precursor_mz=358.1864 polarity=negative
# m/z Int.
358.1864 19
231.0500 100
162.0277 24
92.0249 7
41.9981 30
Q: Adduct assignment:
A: [M-H]-
Q: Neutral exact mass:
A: 359.1933
Q: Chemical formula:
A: C16H24F3N5O
Q: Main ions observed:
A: 231.0500 C8H6F3N4O-, 162.0277 C5H3F3N3-, 92.0249 C4H2N3-, 41.9981 CNO-
Q: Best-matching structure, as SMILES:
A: CC1(C)CCCN(C(=O)NCCNc2nccc(C(F)(F)F)n2)CC1
Q: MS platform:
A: Orbitrap ID-X
Q: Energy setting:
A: stepped or merged NCE 15/20/60
